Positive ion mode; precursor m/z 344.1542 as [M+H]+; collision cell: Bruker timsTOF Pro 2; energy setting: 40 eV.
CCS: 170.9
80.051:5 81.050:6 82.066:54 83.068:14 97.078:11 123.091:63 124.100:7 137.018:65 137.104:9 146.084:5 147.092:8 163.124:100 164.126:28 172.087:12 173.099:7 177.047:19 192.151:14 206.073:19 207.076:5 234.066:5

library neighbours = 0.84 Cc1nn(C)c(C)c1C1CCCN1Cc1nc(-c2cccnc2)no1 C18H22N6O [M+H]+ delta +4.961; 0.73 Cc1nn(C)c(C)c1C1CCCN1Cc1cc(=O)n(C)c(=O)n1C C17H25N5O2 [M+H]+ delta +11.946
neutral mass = 343.1467
formula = C17H21N5OS
fragments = 206.073 C10H12N3S+, 192.151 C11H18N3+, 163.124 C10H15N2+, 147.092 C9H11N2+, 137.018 C6H5N2S+, 124.100 C7H12N2+, 123.091 C7H11N2+, 82.066 C5H8N+
smiles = Cc1nn(C)c(C)c1C1CCCN1Cc1nc(-c2ccsc2)no1
